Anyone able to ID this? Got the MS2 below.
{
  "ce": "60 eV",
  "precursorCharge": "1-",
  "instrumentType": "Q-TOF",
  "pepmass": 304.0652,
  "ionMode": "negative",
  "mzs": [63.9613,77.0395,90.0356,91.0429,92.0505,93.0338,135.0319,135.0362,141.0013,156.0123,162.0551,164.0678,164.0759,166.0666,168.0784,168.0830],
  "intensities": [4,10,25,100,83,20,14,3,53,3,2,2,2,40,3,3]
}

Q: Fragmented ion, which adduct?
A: [M-H]-
Q: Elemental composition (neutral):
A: C15H15NO4S
Q: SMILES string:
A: CCOC(=O)c1cccc(NS(=O)(=O)c2ccccc2)c1
